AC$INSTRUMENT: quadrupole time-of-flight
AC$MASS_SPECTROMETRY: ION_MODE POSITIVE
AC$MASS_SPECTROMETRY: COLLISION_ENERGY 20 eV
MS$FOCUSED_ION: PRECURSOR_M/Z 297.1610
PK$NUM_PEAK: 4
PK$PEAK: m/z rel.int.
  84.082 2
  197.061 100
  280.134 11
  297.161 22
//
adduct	[M+H]+
formula	C18H20N2O2
fragments	280.134 C18H18NO2+, 197.061 C13H9O2+
neutral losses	H3N (ammonia) to 280.134
diagnostic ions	84.082 = tetrahydropyridinium (piperidine type)
groups	amide; primary amine; benzene ring; piperidine
smiles	NC1CCCN(C(=O)c2ccccc2Oc2ccccc2)C1
